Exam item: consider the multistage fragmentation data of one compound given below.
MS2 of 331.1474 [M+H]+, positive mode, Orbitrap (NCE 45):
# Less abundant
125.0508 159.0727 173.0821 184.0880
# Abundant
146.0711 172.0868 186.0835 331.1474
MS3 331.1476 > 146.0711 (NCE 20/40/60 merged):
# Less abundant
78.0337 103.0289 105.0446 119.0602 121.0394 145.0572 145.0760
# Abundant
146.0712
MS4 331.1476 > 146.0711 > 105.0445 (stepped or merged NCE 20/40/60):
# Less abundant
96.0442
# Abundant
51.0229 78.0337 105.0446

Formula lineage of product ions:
C16H17F2N6+ -(C8H9F2N3)-> C8H8N3+ -(C2H3N)-> C6H5N2+
Candidate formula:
C16H16F2N6
Assigned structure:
Cc1nc(C(F)F)cc(N2CCN(c3ncccc3C#N)CC2)n1
Identity:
2-{4-[6-(difluoromethyl)-2-methylpyrimidin-4-yl]piperazin-1-yl}pyridine-3-carbonitrile
